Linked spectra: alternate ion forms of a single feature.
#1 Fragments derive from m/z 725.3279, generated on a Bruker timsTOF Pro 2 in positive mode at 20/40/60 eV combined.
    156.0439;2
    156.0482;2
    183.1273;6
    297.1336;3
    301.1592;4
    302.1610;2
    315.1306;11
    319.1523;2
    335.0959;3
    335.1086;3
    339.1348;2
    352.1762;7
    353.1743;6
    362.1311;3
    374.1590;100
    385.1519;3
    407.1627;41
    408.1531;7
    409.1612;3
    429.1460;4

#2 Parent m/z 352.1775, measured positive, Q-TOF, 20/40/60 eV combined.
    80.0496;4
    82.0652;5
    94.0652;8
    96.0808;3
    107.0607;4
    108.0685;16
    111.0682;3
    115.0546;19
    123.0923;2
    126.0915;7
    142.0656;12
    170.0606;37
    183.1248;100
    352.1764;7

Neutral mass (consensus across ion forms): 351.1693 from 725.3279 as [2M+Na]+; 351.1702 from 352.1775 as [M+H]+
- Neutral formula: C19H21N5O2
- Peak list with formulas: from the [2M+Na]+ precursor, 374.1590 C19H21N5NaO2+
- Propose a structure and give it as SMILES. COC1CN(C(=O)c2c[nH]cc2-c2ccccc2)CC1c1cn(C)nn1
